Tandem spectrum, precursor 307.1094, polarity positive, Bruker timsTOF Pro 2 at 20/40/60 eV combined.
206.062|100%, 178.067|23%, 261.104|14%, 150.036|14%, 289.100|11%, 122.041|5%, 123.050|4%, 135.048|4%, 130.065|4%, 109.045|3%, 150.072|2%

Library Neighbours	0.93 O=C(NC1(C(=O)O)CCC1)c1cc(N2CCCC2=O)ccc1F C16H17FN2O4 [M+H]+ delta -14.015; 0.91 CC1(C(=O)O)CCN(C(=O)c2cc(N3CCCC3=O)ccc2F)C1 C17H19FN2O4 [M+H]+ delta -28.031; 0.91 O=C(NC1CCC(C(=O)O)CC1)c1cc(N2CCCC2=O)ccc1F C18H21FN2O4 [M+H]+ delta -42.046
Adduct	[M+H]+
Candidate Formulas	C15H15FN2O4 (+1.8 ppm), C18H14F4 (-3.4 ppm), C9H20ClFN2O6 (+8.9 ppm); 54 CHNOPSFCl formulas within 10 ppm
Formula	C15H15FN2O4
Fragments	289.100 C15H14FN2O3+, 261.104 C14H14FN2O2+, 206.062 C11H9FNO2+, 178.067 C10H9FNO+, 150.036 C8H5FNO+
Smiles	O=C(NC1(C(=O)O)CC1)c1cc(N2CCCC2=O)ccc1F
Name	1-[2-fluoro-5-(2-oxopyrrolidin-1-yl)benzamido]cyclopropane-1-carboxylic acid
